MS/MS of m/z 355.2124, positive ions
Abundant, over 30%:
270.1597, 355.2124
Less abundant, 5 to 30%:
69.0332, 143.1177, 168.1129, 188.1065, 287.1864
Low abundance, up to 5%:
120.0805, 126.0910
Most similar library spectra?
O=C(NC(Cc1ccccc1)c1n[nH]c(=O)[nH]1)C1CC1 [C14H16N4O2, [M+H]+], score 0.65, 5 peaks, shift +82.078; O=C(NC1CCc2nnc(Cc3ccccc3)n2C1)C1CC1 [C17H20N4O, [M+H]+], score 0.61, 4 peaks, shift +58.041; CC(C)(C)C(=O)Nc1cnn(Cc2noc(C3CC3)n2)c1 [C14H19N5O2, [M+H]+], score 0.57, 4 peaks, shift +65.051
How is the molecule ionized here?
[M+H]+
Determine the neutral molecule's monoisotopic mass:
354.2056
Formula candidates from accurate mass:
C20H26N4O2 (-1.3 ppm), C13H31FN6S2 (+4.4 ppm), C14H31ClN4O4 (+4.9 ppm); 20 CHNOPSFCl formulas within 5 ppm
What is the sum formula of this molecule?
C20H26N4O2
functional_groups:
amide; benzene ring
Best-matching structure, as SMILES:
O=C(NC(Cc1ccccc1)c1nnc(N2CCCCCC2)o1)C1CC1
Instrument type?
Orbitrap ID-X
CE:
NCE 20%
